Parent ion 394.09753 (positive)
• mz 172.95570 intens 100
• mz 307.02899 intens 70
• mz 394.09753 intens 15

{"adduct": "[M+H]+", "formula": "C20H21Cl2NO3", "fragments": "307.02899 C16H13Cl2O2+; 172.95570 C7H3Cl2O+", "smiles": "Cc1cc(OC(=O)c2ccc(Cl)cc2Cl)c(C)cc1CN1CCOCC1", "name": "2,5-dimethyl-4-(morpholin-4-ylmethyl)phenyl 2,4-dichlorobenzoate", "instrument": "Orbitrap ID-X", "collision_energy": "NCE 15"}
